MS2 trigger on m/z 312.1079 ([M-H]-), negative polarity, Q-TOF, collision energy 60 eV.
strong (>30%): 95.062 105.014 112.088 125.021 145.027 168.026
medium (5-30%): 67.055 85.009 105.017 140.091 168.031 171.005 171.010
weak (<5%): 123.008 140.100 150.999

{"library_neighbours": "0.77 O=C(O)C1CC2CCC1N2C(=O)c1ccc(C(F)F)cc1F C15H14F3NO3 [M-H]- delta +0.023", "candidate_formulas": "C9H20ClN5O5 (-0.4 ppm), C13H14F3N5O (+0.4 ppm), C11H19N7S2 (+2.7 ppm), C9H16N9O2P (-4.1 ppm), C18H19NO2S (+4.9 ppm); 39 CHNOPSFCl formulas within 10 ppm", "formula": "C13H14F3N5O", "fragments": "145.027 C7H4F3-, 125.021 C7H3F2-, 105.014 C7H2F-", "name": "N-[1-(1H-1,2,3,4-tetrazol-5-yl)butyl]-2-(2,4,5-trifluorophenyl)acetamide", "smiles": "CCCC(NC(=O)Cc1cc(F)c(F)cc1F)c1nnn[nH]1"}
